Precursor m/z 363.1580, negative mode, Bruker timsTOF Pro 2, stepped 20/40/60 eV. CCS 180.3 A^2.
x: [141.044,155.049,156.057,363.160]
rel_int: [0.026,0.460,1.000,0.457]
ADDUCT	[M-H]-
NEUTRAL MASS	364.1648
FORMULA	C19H20N6O2
FRAGMENTS	156.057 C9H6N3-
RDBE	13
SMILES	COCCn1nnc2c1CC(c1nc(-c3cccc4[nH]ccc34)no1)CC2
